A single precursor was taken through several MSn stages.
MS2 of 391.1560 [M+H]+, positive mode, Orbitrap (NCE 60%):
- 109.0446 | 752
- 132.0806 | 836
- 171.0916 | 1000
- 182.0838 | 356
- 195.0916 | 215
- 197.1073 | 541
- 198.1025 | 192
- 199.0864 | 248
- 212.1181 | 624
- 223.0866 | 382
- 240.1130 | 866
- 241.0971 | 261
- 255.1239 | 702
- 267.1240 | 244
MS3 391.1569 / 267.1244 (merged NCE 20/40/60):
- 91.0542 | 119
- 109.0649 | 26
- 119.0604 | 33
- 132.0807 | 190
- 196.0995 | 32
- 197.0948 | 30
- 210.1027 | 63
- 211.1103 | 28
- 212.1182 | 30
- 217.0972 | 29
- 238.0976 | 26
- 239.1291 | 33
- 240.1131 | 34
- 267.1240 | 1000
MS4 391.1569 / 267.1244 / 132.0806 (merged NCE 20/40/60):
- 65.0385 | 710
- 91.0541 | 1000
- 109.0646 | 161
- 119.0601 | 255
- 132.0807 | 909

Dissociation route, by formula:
C22H20FN4O2+, minus C7H5FO gives C15H15N4O+
Proposed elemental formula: C22H19FN4O2
Top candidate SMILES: Cc1ccc(-n2nc3c(=O)n(CC(=O)c4ccc(F)cc4)nc(C)c3c2C)cc1
